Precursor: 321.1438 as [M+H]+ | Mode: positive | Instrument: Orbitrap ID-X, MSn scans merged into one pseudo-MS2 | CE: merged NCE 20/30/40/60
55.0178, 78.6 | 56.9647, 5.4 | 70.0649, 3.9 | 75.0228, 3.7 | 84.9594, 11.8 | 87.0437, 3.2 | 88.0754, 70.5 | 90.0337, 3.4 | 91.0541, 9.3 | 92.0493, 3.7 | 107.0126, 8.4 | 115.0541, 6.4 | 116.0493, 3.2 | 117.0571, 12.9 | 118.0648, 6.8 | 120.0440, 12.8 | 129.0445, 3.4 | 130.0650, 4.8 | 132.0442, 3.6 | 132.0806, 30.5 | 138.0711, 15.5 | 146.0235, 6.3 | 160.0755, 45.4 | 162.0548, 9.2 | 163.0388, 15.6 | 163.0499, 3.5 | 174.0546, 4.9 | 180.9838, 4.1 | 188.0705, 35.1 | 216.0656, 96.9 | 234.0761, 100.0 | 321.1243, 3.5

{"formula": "C16H20N2O5", "precursor_ion": "C16H21N2O5+", "fragments": "234.0761 C12H12NO4+; 216.0656 C12H10NO3+; 188.0705 C11H10NO2+; 160.0755 C10H10NO+; 132.0806 C9H10N+; 117.0571 C8H7N+; 88.0754 C4H10NO+; 55.0178 C3H3O+", "name": "5-[2-(4-morpholinylcarbonyl)anilino]-5-oxopentanoic acid", "smiles": "O=C(O)CCCC(=O)Nc1ccccc1C(=O)N1CCOCC1"}
